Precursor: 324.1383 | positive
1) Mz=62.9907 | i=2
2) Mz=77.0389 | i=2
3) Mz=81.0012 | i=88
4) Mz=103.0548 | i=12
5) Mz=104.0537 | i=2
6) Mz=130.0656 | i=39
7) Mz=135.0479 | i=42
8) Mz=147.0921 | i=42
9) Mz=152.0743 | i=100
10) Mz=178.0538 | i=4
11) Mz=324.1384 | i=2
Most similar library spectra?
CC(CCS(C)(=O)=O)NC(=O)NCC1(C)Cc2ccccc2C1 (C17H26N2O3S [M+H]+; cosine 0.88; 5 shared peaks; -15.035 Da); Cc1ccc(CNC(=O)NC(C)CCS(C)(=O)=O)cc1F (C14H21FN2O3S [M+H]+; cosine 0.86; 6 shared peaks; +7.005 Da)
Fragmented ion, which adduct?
[M+H]+
Molecular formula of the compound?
C15H21N3O3S
State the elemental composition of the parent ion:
C15H22N3O3S+
What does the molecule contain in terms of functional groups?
sulfone, nitrile, urea, benzene ring
Identify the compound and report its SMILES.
N(C(=O)NCCc1cccc(C#N)c1)C(C)CCS(C)(=O)=O
Can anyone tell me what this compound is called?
1-[2-(3-cyanophenyl)ethyl]-3-(4-methanesulfonylbutan-2-yl)urea
Which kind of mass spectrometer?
Bruker timsTOF Pro 2
Energy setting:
20/40/60 eV combined
Collision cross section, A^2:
169.4
